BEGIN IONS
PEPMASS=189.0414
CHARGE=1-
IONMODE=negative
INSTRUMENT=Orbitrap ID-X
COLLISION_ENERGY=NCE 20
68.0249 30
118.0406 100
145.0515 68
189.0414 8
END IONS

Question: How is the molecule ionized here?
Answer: [M-H]-
Question: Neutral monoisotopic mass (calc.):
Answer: 190.0491
Question: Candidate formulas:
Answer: C8H14OS2 (+0.4 ppm), C5H10ClF3N2 (+1.1 ppm), C8H6N4O2 (-2.1 ppm), C7H10O6 (+4.9 ppm)
Question: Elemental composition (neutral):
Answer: C8H6N4O2
Question: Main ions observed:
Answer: 145.0515 C7H5N4-, 68.0249 C2H2N3-
Question: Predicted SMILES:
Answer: C(=O)(O)c1ccnc(-n2cncn2)c1
